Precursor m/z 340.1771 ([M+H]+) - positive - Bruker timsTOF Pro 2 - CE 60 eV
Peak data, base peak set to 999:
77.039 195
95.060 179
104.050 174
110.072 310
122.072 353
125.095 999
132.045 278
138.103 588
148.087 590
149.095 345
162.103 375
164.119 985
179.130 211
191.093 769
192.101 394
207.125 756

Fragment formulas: 207.125 C10H15N4O+; 191.093 C9H11N4O+; 164.119 C9H14N3+; 148.087 C8H10N3+; 138.103 C7H12N3+
Label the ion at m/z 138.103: C7H12N3+
Diagnostic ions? 77.039 = phenyl
Based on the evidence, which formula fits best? C18H21N5O2
Compute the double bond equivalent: 11
Identify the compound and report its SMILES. CC(C)c1nnc2n1CC(NC(=O)Cc1noc3ccccc13)CC2
